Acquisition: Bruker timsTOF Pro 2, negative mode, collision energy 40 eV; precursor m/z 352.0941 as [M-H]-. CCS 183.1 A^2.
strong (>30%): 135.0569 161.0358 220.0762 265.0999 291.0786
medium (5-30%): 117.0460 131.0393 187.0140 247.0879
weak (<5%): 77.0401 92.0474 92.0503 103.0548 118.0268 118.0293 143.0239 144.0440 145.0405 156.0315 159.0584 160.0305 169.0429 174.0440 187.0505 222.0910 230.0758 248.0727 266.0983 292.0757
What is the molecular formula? C18H15N3O5. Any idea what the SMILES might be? NC(=O)NC(=O)c1cccc(NC(=O)C2Cc3ccccc3C(=O)O2)c1.
